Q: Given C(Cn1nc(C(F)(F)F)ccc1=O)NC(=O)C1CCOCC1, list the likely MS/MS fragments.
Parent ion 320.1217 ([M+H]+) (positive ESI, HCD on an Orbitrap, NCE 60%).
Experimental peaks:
41.0386 | 6
43.0179 | 33
55.0542 | 16
57.0334 | 7
57.0698 | 63
67.0541 | 85
68.0494 | 3
85.0647 | 65
95.0490 | 2
112.0756 | 6
156.1019 | 21
165.0270 | 8
191.0427 | 100
